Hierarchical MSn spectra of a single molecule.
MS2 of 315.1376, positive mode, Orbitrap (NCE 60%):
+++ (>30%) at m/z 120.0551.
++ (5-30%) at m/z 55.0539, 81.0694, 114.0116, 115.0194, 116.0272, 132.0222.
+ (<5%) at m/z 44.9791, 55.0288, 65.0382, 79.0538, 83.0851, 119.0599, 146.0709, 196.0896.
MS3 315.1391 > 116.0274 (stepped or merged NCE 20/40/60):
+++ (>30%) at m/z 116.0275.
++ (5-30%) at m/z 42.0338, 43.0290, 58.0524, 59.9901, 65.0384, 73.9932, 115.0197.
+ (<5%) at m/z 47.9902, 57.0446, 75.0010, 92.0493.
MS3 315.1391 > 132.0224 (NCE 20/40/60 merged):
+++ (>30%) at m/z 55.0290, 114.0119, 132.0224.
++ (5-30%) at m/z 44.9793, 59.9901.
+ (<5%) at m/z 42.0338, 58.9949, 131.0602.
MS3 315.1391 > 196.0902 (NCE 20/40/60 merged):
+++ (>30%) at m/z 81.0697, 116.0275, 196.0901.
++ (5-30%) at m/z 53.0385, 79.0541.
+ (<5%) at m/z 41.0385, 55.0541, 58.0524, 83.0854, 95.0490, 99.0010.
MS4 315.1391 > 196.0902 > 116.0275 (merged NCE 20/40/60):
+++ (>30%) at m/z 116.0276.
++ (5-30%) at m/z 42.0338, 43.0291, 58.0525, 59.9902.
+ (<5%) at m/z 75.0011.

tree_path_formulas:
C15H19N6S+ -(C12H13N3)-> C3H6N3S+
C15H19N6S+ -(C6H5N3)-> C9H14N3S+ -(C6H8)-> C3H6N3S+
1. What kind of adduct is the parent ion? [M+H]+
2. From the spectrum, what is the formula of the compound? C15H18N6S
3. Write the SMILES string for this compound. S=c1[nH]nc(Cn2nnc3ccccc32)n1C1CCCCC1
